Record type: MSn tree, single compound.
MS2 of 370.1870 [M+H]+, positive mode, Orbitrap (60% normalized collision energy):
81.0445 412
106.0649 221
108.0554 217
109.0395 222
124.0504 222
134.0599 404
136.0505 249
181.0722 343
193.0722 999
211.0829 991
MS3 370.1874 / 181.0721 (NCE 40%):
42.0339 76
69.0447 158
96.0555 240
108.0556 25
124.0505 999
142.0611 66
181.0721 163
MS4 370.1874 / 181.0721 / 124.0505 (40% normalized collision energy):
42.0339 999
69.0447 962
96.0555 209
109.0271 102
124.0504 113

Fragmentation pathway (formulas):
C19H24N5O3+, minus C12H15NO gives C7H9N4O2+, minus C2H3NO gives C5H6N3O+
formula	C19H23N5O3
smiles	CCC(C)c1ccc(NC(=O)Cn2cnc3c2c(=O)n(C)c(=O)n3C)cc1
